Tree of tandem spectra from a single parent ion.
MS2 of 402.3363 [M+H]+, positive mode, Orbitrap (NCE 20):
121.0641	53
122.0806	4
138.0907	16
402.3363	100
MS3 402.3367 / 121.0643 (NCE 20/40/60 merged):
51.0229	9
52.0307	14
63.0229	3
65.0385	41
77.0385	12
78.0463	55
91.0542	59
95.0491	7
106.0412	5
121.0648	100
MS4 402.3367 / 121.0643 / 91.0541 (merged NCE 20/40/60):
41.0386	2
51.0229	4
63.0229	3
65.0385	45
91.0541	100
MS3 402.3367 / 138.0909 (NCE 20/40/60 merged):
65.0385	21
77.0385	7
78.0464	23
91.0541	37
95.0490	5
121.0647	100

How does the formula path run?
C26H44NO2+, minus C18H35NO gives C8H9O+, minus CH2O gives C7H7+
C26H44NO2+, minus C18H32O gives C8H12NO+
{"formula": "C26H43NO2", "class": "Phenol ethers", "smiles": "CCCCCCCCC=CCCCCCCCC(=O)NCc1cccc(OC)c1", "name": "(9Z)-N-[(3-Methoxyphenyl)methyl]-9-octadecenamide", "reported_from": "Lepidium meyenii"}
